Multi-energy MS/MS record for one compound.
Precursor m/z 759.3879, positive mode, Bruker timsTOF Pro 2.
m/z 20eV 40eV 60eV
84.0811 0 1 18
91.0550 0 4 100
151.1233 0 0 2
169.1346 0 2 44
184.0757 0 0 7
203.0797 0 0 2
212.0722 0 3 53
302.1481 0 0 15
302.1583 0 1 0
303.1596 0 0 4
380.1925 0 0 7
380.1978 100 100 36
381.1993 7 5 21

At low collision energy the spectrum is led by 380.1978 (C22H26N3O3+); at high energy, 91.0550 (C7H7+) takes over.
- Selected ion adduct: [2M+H]+
- Neutral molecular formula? C22H25N3O3
- In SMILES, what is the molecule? N1(C2CCCN(C(=O)c3ccnc(OCc4ccccc4)c3)C2)CCCC1=O
